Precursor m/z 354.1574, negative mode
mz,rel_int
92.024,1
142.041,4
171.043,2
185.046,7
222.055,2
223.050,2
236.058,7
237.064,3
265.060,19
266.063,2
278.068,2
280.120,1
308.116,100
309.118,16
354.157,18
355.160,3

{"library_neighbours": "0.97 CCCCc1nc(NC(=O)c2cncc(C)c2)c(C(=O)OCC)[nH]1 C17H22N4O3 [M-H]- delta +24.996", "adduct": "[M-H]-", "candidate_formulas": "C18H21N5O3 (+0.7 ppm), C12H27Cl2N7O (-2.1 ppm), C13H21F4N5O2 (+4.3 ppm), C13H27FN3O5P (-7.2 ppm), C15H31ClNO4P (-9.1 ppm); 47 CHNOPSFCl formulas within 10 ppm", "formula": "C18H21N5O3", "smiles": "CCCCc1nc(NC(=O)c2ccc3nccn3c2)c(C(=O)OCC)[nH]1", "instrument": "Bruker timsTOF Pro 2", "collision_energy": "stepped 20/40/60 eV", "ccs": "207.8"}
